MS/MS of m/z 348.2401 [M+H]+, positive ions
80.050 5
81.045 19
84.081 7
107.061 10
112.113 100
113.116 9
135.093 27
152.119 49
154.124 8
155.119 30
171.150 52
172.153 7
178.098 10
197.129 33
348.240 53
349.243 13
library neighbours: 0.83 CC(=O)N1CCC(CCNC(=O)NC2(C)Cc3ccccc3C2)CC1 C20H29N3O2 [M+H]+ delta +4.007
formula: C18H29N5O2
diagnostic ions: 84.081 = tetrahydropyridinium (piperidine type)
smiles: CC(=O)N1CCC(CCNC(=O)N2CCCCC2c2cn[nH]c2)CC1
instrument: Bruker timsTOF Pro 2
collision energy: stepped 20/40/60 eV
ccs: 182.3
